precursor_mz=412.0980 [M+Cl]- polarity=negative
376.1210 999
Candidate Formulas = C20H16FN5O2 (-0.5 ppm), C12H26ClFN3O5P (+0.9 ppm), C22H20ClN3O (-2.4 ppm), C23H15N5O (+2.5 ppm), C12H23N7O3S2 (-4.7 ppm); 52 CHNOPSFCl formulas within 5 ppm
Formula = C20H16FN5O2
Precursor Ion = C20H16ClFN5O2-
Fragments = 376.1210 C20H15FN5O2-
Smiles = COc1ccc(C(=O)Nc2ccc(F)c(-n3nnnc3C)c2)c2ccccc12
Instrument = Orbitrap ID-X
Collision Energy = NCE 20%
